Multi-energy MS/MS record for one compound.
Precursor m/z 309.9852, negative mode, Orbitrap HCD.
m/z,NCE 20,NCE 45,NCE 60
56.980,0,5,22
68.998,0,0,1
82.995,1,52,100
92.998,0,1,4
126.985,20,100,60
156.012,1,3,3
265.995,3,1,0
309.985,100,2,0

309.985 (C12H8NO5S2-) dominates at low energy and 82.995 (C4H3S-) at high energy.
adduct: [M-H]-
fragments: 126.985 C5H3O2S-; 82.995 C4H3S-
formula: C12H9NO5S2
smiles: O=C(O)c1ccc(C(=O)NS(=O)(=O)c2ccccc2)s1
